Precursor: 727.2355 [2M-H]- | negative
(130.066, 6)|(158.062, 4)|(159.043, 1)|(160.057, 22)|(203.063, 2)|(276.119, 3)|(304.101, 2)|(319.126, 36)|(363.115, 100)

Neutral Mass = 364.1223
Formula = C21H17FN2O3
Groups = carboxylic acid, amide, benzene ring, pyridine, aryl fluoride
Smiles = Cc1cc(C(=O)NC2(C(=O)O)Cc3ccccc3C2)c2ccc(F)cc2n1
Instrument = Bruker timsTOF Pro 2
Collision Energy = 20/40/60 eV combined
Ccs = 266.8
